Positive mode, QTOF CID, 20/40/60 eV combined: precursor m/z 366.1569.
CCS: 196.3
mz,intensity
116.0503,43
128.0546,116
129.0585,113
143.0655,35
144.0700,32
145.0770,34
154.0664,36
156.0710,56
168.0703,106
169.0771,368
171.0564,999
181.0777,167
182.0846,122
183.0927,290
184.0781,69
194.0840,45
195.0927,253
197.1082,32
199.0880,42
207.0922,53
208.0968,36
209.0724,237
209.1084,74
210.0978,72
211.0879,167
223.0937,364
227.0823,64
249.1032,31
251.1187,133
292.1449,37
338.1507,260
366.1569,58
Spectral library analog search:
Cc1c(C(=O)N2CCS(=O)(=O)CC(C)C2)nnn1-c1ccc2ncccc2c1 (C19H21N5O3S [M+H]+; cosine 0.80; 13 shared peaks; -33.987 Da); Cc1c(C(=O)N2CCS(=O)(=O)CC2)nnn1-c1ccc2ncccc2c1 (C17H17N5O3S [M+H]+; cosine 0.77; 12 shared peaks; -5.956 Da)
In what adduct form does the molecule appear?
[M+H]+
Possible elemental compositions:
C13H24ClF4N3O2 (+0.8 ppm), C19H19N5O3 (+2.3 ppm), C11H24ClN9OS (-4.6 ppm), C14H25F2N5S2 (-6.4 ppm), C14H27F4NOS2 (+7.1 ppm); 70 CHNOPSFCl formulas within 10 ppm
Determine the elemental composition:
C19H19N5O3
Sum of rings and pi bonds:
13
Annotated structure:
Cc1c(C(=O)N(C2CC2)C(C)C(=O)O)nnn1-c1cccc2ncccc12
